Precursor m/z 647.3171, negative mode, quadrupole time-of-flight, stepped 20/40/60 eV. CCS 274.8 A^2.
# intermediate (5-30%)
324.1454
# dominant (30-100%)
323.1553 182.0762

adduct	[2M-H]-
formula	C15H24N4O2S
fragments	182.0762 C8H12N3S-
smiles	O=C(Nc1nnc(C2CCCCC2)s1)NC1CCC(O)CC1
name	3-(5-cyclohexyl-1,3,4-thiadiazol-2-yl)-1-(4-hydroxycyclohexyl)urea
